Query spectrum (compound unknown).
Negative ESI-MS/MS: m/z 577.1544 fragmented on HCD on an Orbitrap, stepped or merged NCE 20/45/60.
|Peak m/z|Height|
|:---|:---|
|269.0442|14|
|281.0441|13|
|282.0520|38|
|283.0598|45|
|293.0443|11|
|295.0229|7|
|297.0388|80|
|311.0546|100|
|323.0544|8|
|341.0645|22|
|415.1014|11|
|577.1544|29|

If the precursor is [M-H]-, then M = 577.1544 + 1.0073 = 578.1617 Da.
Candidates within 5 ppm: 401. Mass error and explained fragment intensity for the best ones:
C24H30N6O7S2 -0.1 ppm, 100%
C35H22F4N2O2 -0.1 ppm, 100%
C30H28FN2O7P -0.2 ppm, 100%
C27H27ClN8O3S +0.2 ppm, 100%
C27H30O14 -3.3 ppm, 100%
Candidate C27H30O14 preferred (-3.3 ppm, RDBE 13); candidates such as C24H30N6O7S2 achieve the same coverage only with more heteroatom kinds.
Identify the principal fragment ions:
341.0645 C18H13O7-, loss of C9H16O7
311.0546 C17H11O6-, loss of C10H18O8
297.0388 C16H9O6-, loss of C11H20O8
283.0598 C16H11O5-, loss of C11H18O9
282.0520 C16H10O5-, loss of C11H19O9
281.0441 C16H9O5-, loss of C11H20O9
269.0442 C15H9O5-, loss of C12H20O9
Bond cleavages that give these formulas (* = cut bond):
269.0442 *Oc1cc(O)c2c(=O)cc(-c3ccc(O)cc3)oc2c1*
Conclusion: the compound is CC1OC(Oc2cc(O)c3c(=O)cc(-c4ccc(O)cc4)oc3c2C2OC(CO)C(O)C(O)C2O)C(O)C(O)C1O, formula C27H30O14.
Assigned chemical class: Flavonoid glycosides
